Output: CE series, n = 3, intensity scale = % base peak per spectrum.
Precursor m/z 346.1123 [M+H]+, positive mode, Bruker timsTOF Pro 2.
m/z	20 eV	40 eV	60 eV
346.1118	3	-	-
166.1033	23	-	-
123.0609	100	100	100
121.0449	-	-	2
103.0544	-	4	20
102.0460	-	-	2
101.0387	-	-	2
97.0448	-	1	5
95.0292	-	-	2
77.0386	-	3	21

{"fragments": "166.1033 C10H13FN+, 123.0609 C8H8F+, 103.0544 C8H7+, 77.0386 C6H5+", "formula": "C18H17ClFN3O", "smiles": "c1c(CNC(C)c2noc(-c3ccc(Cl)cc3)n2)ccc(F)c1C"}
